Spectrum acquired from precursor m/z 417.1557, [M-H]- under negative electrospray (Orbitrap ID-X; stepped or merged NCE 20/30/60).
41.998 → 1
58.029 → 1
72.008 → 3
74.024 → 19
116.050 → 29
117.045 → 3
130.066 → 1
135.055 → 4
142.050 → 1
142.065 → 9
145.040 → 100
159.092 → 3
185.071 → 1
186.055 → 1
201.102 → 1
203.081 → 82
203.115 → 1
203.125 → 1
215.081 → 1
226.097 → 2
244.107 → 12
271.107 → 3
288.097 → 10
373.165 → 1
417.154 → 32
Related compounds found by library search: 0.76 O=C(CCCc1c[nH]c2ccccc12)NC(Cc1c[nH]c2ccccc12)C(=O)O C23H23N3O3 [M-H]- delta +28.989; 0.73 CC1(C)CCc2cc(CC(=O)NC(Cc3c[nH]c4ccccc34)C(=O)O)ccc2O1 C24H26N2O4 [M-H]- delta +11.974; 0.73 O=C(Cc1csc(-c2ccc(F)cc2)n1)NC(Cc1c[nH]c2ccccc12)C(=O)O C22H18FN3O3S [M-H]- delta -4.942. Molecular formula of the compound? C23H22N4O4. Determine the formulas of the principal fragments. 203.081 C11H11N2O2-; 145.040 C8H5N2O-; 116.050 C8H6N-. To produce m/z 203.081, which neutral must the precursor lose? C12H10N2O2. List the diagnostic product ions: 74.024 = glycinate. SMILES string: O=C(CCCn1cnc2ccccc2c1=O)NC(Cc1c[nH]c2ccccc12)C(=O)O.
